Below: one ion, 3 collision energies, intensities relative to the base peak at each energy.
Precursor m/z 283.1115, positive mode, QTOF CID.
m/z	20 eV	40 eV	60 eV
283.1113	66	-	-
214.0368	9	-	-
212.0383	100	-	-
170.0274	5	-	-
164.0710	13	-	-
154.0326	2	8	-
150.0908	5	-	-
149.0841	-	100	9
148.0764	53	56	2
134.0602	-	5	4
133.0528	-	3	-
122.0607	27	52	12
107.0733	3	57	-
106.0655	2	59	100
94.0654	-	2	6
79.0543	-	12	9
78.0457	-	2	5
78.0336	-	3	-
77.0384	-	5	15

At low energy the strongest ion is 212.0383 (C9H10NO3S+), but at high energy 106.0655 (C7H8N+) outgrows it.
Adduct: [M+H]+
Fragments: 212.0383 C9H10NO3S+; 149.0841 C9H11NO+; 148.0764 C9H10NO+; 107.0733 C7H9N+; 106.0655 C7H8N+; 79.0543 C6H7+; 77.0384 C6H5+
Formula: C13H18N2O3S
Smiles: CC(=O)N(C)c1ccc(S(=O)(=O)NC2(C)CC2)cc1
